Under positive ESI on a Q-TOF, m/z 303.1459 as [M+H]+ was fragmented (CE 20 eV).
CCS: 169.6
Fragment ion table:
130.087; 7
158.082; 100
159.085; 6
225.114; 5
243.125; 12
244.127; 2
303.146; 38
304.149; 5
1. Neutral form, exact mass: 302.1379
2. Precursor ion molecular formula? C15H19N4O3+
3. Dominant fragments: 243.125 C13H15N4O+, 225.114 C13H13N4+, 158.082 C7H12NO3+, 130.087 C6H12NO2+
4. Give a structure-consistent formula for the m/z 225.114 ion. C13H13N4+
5. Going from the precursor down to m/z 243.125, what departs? C2H4O2
6. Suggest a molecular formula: C15H18N4O3
7. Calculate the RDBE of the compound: 9
8. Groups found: ester; alcohol; methoxy; tertiary amine; benzene ring; pyrrolidine
9. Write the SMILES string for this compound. COC(=O)C1CC(O)CN1Cc1ncnn1-c1ccccc1
